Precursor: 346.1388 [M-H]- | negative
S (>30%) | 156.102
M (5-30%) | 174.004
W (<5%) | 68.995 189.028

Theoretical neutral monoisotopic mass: 347.1457. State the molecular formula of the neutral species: C15H20F3N3O3. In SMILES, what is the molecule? C(C(=O)N1CCCC(CCC(=O)O)C1)c1cn(C)nc1C(F)(F)F. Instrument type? Orbitrap ID-X. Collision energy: NCE 60%.
